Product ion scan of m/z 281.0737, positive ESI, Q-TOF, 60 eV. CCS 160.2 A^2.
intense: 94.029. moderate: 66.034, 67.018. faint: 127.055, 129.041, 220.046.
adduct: [M+H]+
neutral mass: 280.0659
precursor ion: C13H11F2N2O3+
fragments: 94.029 C5H4NO+; 66.034 C4H4N+
formula: C13H10F2N2O3
rdbe: 9
groups: amide, phenol, methoxy, benzene ring, pyridine, aryl fluoride
smiles: COc1cc(F)c(NC(=O)c2ncccc2O)cc1F
name: N-(2,5-difluoro-4-methoxyphenyl)-3-hydroxypyridine-2-carboxamide
